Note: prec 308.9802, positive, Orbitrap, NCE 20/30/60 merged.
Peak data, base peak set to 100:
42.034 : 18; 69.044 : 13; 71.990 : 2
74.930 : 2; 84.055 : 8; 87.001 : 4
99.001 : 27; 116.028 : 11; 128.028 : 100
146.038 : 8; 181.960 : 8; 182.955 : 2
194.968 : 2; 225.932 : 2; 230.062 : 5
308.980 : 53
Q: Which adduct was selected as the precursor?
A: [M+H]+
Q: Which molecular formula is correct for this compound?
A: C11H9BrN4S
Q: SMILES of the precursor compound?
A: Cc1nnc2n1N=C(c1ccc(Br)cc1)CS2
